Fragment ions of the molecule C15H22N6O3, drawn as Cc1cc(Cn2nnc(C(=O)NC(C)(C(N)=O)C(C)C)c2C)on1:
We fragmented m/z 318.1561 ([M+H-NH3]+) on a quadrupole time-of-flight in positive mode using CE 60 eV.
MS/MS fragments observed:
68.0490:21[C4H6N+] 93.0434:9 96.0439:100[C5H6NO+] 118.0529:10 120.0823:13 121.0854:9 122.0610:53[C7H8NO+] 122.0858:12[C7H10N2+] 134.0947:3 135.0639:7 202.0350:11
